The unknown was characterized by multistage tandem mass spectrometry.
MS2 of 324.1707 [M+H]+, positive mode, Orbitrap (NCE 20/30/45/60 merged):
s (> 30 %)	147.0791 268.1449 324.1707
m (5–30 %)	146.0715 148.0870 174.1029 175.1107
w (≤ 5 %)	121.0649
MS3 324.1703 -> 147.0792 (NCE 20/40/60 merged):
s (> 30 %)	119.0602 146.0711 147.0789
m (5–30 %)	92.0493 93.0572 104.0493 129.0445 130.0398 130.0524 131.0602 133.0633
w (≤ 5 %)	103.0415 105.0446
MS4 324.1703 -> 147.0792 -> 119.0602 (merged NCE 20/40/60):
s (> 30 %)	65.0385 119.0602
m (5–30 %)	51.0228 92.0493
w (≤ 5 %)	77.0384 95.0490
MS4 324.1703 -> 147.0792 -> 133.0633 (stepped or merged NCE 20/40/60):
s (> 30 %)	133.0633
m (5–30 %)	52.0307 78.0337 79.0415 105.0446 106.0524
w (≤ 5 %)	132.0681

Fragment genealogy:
C19H22N3O2+ -(C11H13O2)-> C8H9N3+ -(CH2N)-> C7H7N2+
C19H22N3O2+ -(C11H13O2)-> C8H9N3+ -(CH2)-> C7H7N3+
Give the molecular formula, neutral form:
C19H21N3O2
SMILES:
CCC(=O)N=c1n(C)c2ccccc2n1CCOc1ccccc1
Structure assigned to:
N-[1-methyl-3-(2-phenoxyethyl)-1,3-dihydro-2H-benzimidazol-2-ylidene]propanamide
